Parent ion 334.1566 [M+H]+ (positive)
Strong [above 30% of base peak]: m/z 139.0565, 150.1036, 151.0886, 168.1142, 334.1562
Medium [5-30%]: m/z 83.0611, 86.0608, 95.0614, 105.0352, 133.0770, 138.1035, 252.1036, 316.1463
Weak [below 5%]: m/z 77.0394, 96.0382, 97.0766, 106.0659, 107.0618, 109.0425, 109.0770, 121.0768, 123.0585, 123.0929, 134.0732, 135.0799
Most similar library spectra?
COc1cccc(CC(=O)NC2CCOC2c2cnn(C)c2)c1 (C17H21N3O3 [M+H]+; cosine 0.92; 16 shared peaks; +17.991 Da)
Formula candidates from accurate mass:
C17H20FN3O3 (+1.4 ppm), C13H19N9S (+2.7 ppm), C14H27ClF3NS (-3.5 ppm), C15H17F2N7 (-6.1 ppm); 46 CHNOPSFCl formulas within 10 ppm
So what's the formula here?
C17H20FN3O3
Which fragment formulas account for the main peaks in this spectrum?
316.1463 C17H19FN3O2+, 252.1036 C13H15FNO3+, 139.0565 C8H8FO+
So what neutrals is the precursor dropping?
H2O (water) to 316.1463
What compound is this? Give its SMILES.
COc1ccc(CC(=O)NC2CCOC2c2ccnn2C)cc1F
Instrument:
Bruker timsTOF Pro 2
Which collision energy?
20/40/60 eV combined
Collision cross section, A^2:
178.9
